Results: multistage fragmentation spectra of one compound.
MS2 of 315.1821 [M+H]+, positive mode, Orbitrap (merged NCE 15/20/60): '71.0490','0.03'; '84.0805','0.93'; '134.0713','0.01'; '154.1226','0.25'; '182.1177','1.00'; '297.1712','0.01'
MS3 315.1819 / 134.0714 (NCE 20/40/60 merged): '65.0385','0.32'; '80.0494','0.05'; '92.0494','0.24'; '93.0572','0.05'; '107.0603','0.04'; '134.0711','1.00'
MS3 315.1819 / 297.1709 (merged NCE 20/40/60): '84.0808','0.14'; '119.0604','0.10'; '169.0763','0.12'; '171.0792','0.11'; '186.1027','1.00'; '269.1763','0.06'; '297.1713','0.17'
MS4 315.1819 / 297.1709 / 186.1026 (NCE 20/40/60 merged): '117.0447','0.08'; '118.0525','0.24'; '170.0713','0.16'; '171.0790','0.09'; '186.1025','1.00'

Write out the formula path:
C17H23N4O2+, minus C10H15NO2 gives C7H8N3+
C17H23N4O2+, minus H2O gives C17H21N4O+, minus C6H9NO gives C11H12N3+
Formula	C17H22N4O2
Smiles	CCCC(=O)N1CCCCC1C(=O)Nc1nc2ccccc2[nH]1
